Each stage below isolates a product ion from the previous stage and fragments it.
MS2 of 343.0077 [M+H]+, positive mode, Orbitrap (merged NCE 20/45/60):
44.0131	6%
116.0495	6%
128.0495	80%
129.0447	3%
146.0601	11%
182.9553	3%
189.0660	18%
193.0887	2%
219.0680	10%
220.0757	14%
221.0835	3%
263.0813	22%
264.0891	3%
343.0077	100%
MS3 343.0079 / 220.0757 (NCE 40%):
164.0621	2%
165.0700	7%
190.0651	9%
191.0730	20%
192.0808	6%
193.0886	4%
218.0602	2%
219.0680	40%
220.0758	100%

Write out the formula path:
C16H12BrN2O2+, minus CH2BrNO gives C15H10NO+
formula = C16H11BrN2O2
name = 2-(4-bromophenoxy)quinoline-4-carboxamide
smiles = NC(=O)c1cc(Oc2ccc(Br)cc2)nc2ccccc12
